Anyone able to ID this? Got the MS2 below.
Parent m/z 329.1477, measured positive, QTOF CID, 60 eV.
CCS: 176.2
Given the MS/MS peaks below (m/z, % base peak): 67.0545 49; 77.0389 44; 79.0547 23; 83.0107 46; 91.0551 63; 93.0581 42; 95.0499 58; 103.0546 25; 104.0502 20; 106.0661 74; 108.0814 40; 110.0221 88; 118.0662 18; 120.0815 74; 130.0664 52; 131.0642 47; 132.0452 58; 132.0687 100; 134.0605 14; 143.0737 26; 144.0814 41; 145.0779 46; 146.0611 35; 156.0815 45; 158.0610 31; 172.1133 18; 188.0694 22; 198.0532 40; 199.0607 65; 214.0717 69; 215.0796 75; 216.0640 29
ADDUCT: [M+H]+
PRECURSOR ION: C16H20F3N2O2+
FORMULA: C16H19F3N2O2
GROUPS: amide, alcohol, tertiary amine, benzene ring, trifluoromethyl
SMILES: O=C(Nc1cccc2c1CN(CC(F)(F)F)C2)C1(O)CCCC1
NAME: 1-hydroxy-N-[2-(2,2,2-trifluoroethyl)-2,3-dihydro-1H-isoindol-4-yl]cyclopentane-1-carboxamide
